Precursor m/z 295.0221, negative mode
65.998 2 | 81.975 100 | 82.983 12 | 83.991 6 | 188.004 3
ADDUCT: [M-H]-
FORMULA: C12H12N2O3S2
FRAGMENTS: 83.991 C3H2NS-, 81.975 C3NS-
GROUPS: ester; amide; thiophene; thiazole
NAME: ethyl 2-{[(thiophen-3-yl)formamido]methyl}-1,3-thiazole-4-carboxylate
SMILES: CCOC(=O)c1csc(CNC(=O)c2ccsc2)n1
INSTRUMENT: Bruker timsTOF Pro 2
COLLISION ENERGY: 60 eV
CCS: 172.0
